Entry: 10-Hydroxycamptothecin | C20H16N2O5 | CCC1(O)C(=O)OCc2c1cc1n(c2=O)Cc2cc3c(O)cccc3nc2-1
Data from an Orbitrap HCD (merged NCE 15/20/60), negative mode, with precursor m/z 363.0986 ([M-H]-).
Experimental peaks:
strong (>30%): 234.0788 319.1074
medium (5-30%): 233.0711 262.0734
weak (<5%): 219.0555 275.0814 303.0761 363.0972
